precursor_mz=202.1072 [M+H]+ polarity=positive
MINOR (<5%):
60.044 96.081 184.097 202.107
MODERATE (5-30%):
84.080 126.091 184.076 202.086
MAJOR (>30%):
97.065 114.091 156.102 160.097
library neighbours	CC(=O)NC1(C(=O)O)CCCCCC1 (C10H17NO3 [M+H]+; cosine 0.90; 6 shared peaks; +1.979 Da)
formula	C9H15NO4
fragments	184.097 C9H14NO3+; 160.097 C7H14NO3+; 156.102 C8H14NO2+; 126.091 C7H12NO+; 114.091 C6H12NO+; 97.065 C6H9O+; 84.080 C5H10N+
neutral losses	H2O (water) to 184.097; C2H2O (ketene) to 160.097; CH2O2 (formic acid (or H2O + CO)) to 156.102
smiles	CC(=O)NC(C(=O)O)C1CCOCC1
instrument	Orbitrap ID-X
collision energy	20% (normalized)
